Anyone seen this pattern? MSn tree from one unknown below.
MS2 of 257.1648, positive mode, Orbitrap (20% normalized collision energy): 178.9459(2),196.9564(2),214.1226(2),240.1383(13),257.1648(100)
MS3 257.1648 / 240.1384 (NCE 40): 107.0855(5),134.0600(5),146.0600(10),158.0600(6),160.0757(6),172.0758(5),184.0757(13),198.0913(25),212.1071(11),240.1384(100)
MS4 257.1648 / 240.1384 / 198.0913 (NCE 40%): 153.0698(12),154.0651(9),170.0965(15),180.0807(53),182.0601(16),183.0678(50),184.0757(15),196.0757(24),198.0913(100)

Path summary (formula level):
C16H21N2O+, minus H3N gives C16H18NO+, minus C3H6 gives C13H12NO+
- What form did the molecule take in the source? [M+H]+
- Proposed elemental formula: C16H20N2O
- Biosynthetic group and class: Alkaloids > Pseudoalkaloids > Terpenoid alkaloids
- Compound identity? huperzine b
- 2D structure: C12C=C(C)CC3(NCCCC13)c1ccc(=O)[nH]c1C2
- Which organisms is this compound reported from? Lycopodiastrum casuarinoides, Huperzia serrata, Huperzia tibetica and 13 more
